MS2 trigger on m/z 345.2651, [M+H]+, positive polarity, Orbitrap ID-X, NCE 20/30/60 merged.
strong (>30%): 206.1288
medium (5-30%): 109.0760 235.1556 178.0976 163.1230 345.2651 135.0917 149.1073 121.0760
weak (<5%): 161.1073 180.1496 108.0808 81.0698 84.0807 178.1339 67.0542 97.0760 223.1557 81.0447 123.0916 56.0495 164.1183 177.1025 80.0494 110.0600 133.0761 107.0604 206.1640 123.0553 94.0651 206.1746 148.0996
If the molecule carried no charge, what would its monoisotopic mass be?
344.2576
PRECURSOR_FORMULA:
C20H33N4O+
Determine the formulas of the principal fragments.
235.1556 C12H19N4O+; 206.1288 C11H16N3O+; 178.0976 C9H12N3O+; 163.1230 C10H15N2+; 149.1073 C9H13N2+; 135.0917 C8H11N2+; 121.0760 C7H9N2+; 109.0760 C6H9N2+
m/z 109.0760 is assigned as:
C6H9N2+
Lost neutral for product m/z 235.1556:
C8H14
Neutral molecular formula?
C20H32N4O
Number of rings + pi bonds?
7
Functional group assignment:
urea; piperidine; pyrazole
Structure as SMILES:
CCn1cc(C2CCN(C(=O)NCCC3=CCCCCC3)CC2)cn1
